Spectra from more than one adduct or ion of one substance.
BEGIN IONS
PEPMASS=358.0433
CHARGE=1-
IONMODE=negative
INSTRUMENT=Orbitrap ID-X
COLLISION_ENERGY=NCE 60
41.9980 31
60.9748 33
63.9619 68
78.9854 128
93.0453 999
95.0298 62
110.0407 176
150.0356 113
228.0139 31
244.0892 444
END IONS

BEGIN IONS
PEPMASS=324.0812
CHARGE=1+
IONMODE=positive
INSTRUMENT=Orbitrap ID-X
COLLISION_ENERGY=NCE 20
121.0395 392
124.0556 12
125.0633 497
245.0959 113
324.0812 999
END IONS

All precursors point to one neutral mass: 323.0739 from 358.0433 as [M+Cl]-, 323.0739 from 324.0812 as [M+H]+.
Question: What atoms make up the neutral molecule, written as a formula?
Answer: C14H14FN3O3S
Question: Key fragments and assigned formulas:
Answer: from the [M+Cl]- precursor, 244.0892 C13H11FN3O-, 150.0356 C8H5FNO-, 110.0407 C6H5FN-, 93.0453 C5H5N2-, 78.9854 CH3O2S-
Question: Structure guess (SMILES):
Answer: CS(=O)(=O)N(CC(=O)Nc1cccnc1)c1cccc(F)c1
Question: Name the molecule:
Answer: 2-[3-fluoro(methylsulfonyl)anilino]-N-(3-pyridinyl)acetamide
